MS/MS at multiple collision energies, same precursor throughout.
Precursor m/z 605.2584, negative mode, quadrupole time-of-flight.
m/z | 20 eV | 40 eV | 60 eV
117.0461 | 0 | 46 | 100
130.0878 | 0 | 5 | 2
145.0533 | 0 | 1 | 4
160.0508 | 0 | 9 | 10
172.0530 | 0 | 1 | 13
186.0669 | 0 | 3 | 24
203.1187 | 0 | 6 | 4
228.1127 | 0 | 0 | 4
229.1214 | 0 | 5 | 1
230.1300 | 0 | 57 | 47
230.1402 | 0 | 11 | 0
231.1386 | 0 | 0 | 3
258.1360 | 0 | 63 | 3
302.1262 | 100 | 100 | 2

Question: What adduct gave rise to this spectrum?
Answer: [2M-H]-
Question: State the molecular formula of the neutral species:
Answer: C14H17N5O3
Question: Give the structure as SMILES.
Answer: CC(C)CC(NC(=O)c1ccc(-n2cnnn2)cc1)C(=O)O
